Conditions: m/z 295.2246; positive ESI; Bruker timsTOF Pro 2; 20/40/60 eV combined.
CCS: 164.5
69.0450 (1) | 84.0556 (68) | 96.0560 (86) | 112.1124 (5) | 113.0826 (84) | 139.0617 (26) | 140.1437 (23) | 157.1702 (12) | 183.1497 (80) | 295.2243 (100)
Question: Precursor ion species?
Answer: [M+H]+
Question: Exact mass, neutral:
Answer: 294.2168
Question: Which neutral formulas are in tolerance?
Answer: C14H26N6O (+1.7 ppm), C11H27FN6O2 (-2.1 ppm), C19H28F2 (+4.8 ppm), C11H30N6OS (-9.7 ppm); 10 CHNOPSFCl formulas within 10 ppm
Question: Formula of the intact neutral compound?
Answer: C14H26N6O
Question: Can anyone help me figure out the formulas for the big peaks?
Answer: 183.1497 C10H19N2O+; 113.0826 C4H9N4+; 96.0560 C4H6N3+
Question: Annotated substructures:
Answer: tertiary amine; urea; piperidine
Question: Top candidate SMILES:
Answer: CCN1CCC(CCNC(=O)NCc2ncnn2C)CC1
